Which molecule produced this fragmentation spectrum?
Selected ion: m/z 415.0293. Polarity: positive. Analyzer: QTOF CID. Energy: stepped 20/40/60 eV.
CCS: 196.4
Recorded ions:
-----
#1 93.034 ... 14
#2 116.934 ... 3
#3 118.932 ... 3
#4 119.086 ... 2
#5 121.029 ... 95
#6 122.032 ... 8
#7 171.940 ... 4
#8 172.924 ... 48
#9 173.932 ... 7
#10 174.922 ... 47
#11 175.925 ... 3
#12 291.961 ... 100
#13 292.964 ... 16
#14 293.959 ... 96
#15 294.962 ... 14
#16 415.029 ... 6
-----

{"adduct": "[M+H]+", "formula": "C19H15BrN2O4", "smiles": "COc1ccccc1NC(=O)c1ccc(NC(=O)c2ccc(Br)o2)cc1"}
